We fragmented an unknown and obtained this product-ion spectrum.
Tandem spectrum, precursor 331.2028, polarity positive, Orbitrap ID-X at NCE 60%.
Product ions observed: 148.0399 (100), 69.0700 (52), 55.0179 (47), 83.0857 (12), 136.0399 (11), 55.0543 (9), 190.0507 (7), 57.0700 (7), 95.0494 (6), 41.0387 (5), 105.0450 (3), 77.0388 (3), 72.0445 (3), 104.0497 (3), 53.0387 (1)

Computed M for [M+H]+: 331.2028 - 1.0073 = 330.1955
Neutral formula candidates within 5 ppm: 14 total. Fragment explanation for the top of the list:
C16H27FN2O4 +0.1 ppm, 54%
C12H26N8OS +1.5 ppm, 100%
C19H26N2O3 +3.6 ppm, 100%
Coverage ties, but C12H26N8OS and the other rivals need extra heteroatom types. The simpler C19H26N2O3 is right (+3.6 ppm; RDBE 8).
Fragment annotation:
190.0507 C10H8NO3+, loss of C9H19N
148.0399 C8H6NO2+, loss of C11H21NO
136.0399 C7H6NO2+, loss of C12H21NO
83.0857 C6H11+, loss of C13H16N2O3
69.0700 C5H9+, loss of C14H18N2O3
55.0543 C4H7+, loss of C15H20N2O3
55.0179 C3H3O+, loss of C16H24N2O2
Substructure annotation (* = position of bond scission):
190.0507 *C(=O)CCn1c(=O)oc2ccccc21
148.0399 *Cn1c(=O)oc2ccccc21
136.0399 *n1c(=O)oc2ccccc21
83.0857 *C(C)CC(*)(C)C
Answer: 3-(2-oxo-1,3-benzoxazol-3(2H)-yl)-N-(3,3,5-trimethylcyclohexyl)propanamide; C19H26N2O3; c1ccc2c(c1)oc(=O)n2CCC(=O)NC1CC(C)CC(C)(C)C1
Classification: Benzoxazoles / Benzoxazolones
